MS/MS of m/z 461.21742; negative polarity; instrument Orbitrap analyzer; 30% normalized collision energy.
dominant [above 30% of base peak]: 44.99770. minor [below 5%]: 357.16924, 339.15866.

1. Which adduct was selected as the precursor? [M+HCOO]-
2. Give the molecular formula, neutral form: C24H32O6
3. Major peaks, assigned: 357.16924 C21H25O5-, 339.15866 C21H23O4-
4. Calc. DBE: 9
5. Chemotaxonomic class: Hydroxysteroids
6. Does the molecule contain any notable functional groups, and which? ketone, alcohol, steroid-type tetracycle
7. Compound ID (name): Desonide
8. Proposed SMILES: C1(O)CC2(C)C(CC3OC(C)(C)OC32C(=O)CO)C2CCC3=CC(=O)C=CC3(C)C12
